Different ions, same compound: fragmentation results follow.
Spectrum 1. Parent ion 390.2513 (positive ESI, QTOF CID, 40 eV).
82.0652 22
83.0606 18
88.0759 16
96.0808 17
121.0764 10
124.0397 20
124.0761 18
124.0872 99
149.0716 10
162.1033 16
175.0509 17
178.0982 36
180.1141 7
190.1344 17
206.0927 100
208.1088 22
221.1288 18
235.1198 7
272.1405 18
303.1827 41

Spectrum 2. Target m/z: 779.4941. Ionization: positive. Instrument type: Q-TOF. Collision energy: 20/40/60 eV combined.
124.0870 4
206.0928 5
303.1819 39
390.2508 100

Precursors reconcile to 389.2440 from 390.2513 as [M+H]+, 389.2434 from 779.4941 as [2M+H]+.
- Molecular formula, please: C20H31N5O3
- Which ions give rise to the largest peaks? from the [2M+H]+ precursor, 390.2508 C20H32N5O3+, 303.1819 C16H23N4O2+, 206.0928 C10H12N3O2+, 124.0870 C6H10N3+
- Enter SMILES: CN1C(=O)CC(C(=O)N2CCC(C)(N3CCOCC3)CC2)C1c1nccn1C
